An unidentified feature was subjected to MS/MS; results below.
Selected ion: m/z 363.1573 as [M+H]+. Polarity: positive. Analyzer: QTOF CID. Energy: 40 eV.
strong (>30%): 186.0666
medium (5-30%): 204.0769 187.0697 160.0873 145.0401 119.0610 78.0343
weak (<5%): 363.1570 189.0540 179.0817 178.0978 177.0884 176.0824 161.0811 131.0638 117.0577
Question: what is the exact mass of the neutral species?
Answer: 362.1491
Question: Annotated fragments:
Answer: 204.0769 C10H10N3O2+; 186.0666 C10H8N3O+; 160.0873 C9H10N3+; 145.0401 C8H5N2O+; 78.0343 C5H4N+
Question: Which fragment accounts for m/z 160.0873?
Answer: C9H10N3+
Question: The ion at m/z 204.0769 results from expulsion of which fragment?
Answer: C9H9N3
Question: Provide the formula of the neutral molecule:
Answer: C19H18N6O2
Question: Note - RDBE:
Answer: 14
Question: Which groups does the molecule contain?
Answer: amide, aniline nitrogen, benzene ring, pyridine, pyrazole
Question: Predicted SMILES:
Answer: Cc1c(C(=O)Nc2ccc3oc(N(C)C)nc3c2)cnn1-c1ccccn1
